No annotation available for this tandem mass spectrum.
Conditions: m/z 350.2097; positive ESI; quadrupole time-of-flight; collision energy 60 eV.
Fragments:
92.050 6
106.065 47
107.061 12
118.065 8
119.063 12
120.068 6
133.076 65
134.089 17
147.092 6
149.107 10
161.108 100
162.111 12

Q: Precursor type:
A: [M+H]+
Q: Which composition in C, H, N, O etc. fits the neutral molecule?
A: C19H23N7
Q: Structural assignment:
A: Cc1cc(C)n(-c2cncc(NCc3ccc(N4CCCC4)nc3)n2)n1
